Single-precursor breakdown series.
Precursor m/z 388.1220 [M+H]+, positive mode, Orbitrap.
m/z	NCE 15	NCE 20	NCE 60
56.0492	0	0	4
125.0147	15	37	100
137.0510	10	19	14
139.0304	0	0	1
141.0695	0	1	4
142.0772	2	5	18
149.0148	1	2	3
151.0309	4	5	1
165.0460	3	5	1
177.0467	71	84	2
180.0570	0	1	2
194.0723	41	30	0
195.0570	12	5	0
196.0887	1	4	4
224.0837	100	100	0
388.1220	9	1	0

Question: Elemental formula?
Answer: C20H19ClFN3O2
Question: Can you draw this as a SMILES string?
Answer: Fc1ccc(-c2noc(CNC3(Cc4ccc(Cl)cc4)CCOC3)n2)cc1
